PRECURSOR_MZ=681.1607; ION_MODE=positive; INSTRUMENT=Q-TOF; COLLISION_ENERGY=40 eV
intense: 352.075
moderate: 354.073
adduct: [2M+Na]+
formula: C15H20ClNO3S
